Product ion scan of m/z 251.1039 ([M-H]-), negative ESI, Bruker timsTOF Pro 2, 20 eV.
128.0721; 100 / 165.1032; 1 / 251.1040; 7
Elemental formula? C12H16N2O4
Assigned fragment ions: 128.0721 C6H10NO2-
Which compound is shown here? 1-[2-(5-methyl-1,2-oxazol-3-yl)acetyl]piperidine-2-carboxylic acid
Candidate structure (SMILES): Cc1cc(CC(=O)N2CCCCC2C(=O)O)no1
